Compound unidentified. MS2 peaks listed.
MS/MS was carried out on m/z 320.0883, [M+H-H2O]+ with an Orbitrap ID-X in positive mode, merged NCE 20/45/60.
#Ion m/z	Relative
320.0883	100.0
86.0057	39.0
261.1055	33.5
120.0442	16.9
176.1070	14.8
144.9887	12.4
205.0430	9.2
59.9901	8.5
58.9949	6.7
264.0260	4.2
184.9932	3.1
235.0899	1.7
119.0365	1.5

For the [M+H-H2O]+ case the neutral comes to 320.0883 + 17.0033 = 337.0916 Da.
Within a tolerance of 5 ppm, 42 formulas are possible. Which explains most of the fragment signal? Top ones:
C14H21ClFNO3S +0.3 ppm, 98%
C15H19N3O2S2 -0.8 ppm, 100%
C13H21FNO4PS +0.9 ppm, 98%
Tie-break: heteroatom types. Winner C15H19N3O2S2 (-0.8 ppm, RDBE 8); runner-up C14H21ClFNO3S needs more element kinds.
Formulas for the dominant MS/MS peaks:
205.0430 C10H9N2OS+, loss of C5H9NS
176.1070 C11H14NO+, loss of C4H4N2S2
144.9887 C4H5N2S2+, loss of C11H13NO
120.0442 C7H6NO+, loss of C8H12N2S2
86.0057 C3H4NS+, loss of C12H14N2OS
Interpreted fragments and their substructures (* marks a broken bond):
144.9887 *C(=S)NC1=NCCS1
120.0442 *NC(=O)c1cccc(*)c1
86.0057 *C1=NCCS1
Output: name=N-(3-butoxybenzoyl)-N'-(4,5-dihydro-1,3-thiazol-2-yl)thiourea; formula=C15H19N3O2S2; smiles=CCCCOc1cccc(C(=O)NC(=S)NC2=NCCS2)c1
